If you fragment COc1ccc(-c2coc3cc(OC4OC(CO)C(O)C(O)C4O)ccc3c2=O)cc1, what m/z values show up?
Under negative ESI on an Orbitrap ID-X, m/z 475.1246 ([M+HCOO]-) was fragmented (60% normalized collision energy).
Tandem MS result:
strong (>30%): 252.0419 267.0654
medium (5-30%): 44.9978
weak (<5%): 223.0393 251.0343
